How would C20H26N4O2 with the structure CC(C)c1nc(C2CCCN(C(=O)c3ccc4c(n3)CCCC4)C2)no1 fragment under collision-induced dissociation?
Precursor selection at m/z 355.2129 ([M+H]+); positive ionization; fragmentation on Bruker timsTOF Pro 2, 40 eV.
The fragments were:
S, >30%: 132.0815 [C9H10N+] | M, 5-30%: 160.0764 [C10H10NO+], 285.1717 [C16H21N4O+], 355.2134 [C20H27N4O2+] | W, <5%: 105.0705, 115.0550 [C9H7+], 117.0580 [C8H7N+], 150.0923 [C9H12NO+], 178.1346 [C10H16N3+]
CCS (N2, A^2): 187.6
